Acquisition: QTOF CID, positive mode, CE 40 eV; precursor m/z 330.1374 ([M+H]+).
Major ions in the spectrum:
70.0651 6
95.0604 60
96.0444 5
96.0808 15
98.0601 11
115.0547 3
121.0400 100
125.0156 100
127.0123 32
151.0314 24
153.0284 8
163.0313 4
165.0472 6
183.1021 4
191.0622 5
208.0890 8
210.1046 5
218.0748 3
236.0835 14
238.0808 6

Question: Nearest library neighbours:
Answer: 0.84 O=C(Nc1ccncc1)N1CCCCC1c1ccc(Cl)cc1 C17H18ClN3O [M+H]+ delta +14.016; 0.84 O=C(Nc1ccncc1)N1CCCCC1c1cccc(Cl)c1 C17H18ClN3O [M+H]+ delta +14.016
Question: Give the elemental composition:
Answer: C18H20ClN3O
Question: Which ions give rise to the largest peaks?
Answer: 151.0314 C9H8Cl+, 125.0156 C7H6Cl+, 121.0400 C6H5N2O+, 96.0808 C6H10N+, 95.0604 C5H7N2+
Question: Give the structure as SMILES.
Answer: O=C(Nc1ccncc1)N1CCCCCC1c1ccc(Cl)cc1
Question: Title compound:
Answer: 2-(4-chlorophenyl)-N-(pyridin-4-yl)azepane-1-carboxamide
